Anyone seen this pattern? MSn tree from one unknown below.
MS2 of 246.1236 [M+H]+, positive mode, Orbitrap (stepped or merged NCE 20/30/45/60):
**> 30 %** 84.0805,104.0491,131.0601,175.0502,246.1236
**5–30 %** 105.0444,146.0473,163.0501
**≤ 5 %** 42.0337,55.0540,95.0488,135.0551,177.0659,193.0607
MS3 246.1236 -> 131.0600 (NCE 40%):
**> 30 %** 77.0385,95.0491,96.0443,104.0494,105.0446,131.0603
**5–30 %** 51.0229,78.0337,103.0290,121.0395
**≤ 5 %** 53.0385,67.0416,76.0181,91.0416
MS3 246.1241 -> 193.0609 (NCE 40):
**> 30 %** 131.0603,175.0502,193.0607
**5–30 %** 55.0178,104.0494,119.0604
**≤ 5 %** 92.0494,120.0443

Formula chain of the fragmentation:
C13H16N3O2+ -(C5H9NO2)-> C8H7N2+
What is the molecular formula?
C13H15N3O2
Candidate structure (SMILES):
O=C(O)c1cccn2cc(CN3CCCC3)nc12
